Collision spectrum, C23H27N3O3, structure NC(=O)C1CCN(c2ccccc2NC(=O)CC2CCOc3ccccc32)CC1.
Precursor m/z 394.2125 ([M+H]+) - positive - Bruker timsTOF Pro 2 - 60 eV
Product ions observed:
<pre>
79.0549 ... 9 [C6H7+];
103.0545 ... 8 [C8H7+];
105.0704 ... 96 [C8H9+];
131.0495 ... 9 [C9H7O+];
133.0652 ... 100 [C9H9O+];
203.1186 ... 14 [C12H15N2O+]
</pre>
CCS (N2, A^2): 191.2
